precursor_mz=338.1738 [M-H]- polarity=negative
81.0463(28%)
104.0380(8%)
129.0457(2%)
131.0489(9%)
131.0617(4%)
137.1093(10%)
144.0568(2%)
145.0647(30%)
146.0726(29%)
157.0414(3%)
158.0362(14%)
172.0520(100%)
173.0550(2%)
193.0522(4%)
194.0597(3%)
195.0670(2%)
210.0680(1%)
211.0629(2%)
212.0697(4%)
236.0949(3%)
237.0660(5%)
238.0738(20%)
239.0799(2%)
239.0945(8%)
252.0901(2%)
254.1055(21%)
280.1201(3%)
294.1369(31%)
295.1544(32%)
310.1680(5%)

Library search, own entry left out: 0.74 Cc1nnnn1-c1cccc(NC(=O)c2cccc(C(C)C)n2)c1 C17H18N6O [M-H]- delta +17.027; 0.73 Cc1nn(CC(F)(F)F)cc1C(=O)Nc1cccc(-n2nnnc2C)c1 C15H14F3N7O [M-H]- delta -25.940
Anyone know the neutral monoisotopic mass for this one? 339.1808
Formula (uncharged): C17H21N7O
Fragment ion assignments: 146.0726 C8H8N3-; 137.1093 C8H13N2-; 131.0617 C8H7N2-; 81.0463 C4H5N2-
Structure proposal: O=C(Nc1cccc(-n2nnnc2C)c1)c1cn(C(C)(C)C)nc1C
Substance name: 1-tert-butyl-3-methyl-N-[3-(5-methyl-1H-1,2,3,4-tetrazol-1-yl)phenyl]-1H-pyrazole-4-carboxamide
MS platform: Bruker timsTOF Pro 2
Energy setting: 40 eV
Collision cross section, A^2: 194.9
